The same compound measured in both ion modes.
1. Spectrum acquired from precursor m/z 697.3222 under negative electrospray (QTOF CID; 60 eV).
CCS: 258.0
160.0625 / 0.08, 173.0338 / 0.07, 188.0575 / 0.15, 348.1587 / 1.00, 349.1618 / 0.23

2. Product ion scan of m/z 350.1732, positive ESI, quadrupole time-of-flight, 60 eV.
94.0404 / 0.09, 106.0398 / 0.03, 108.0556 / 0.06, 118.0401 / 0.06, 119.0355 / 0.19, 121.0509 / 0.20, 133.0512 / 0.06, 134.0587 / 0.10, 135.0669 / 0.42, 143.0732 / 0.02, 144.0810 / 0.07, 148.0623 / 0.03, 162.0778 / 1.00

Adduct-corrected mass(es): 349.1647 from 697.3222 as [2M-H]-, 349.1659 from 350.1732 as [M+H]+.
Question: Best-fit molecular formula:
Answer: C18H19N7O
Question: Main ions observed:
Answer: from the [M+H]+ precursor, 162.0778 C7H8N5+; 144.0810 C10H10N+; 133.0512 C6H5N4+; 121.0509 C5H5N4+; 119.0355 C5H3N4+
Question: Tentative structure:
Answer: CN(CC(=O)NCCc1c[nH]c2ccccc12)c1ncnc2nc[nH]c12
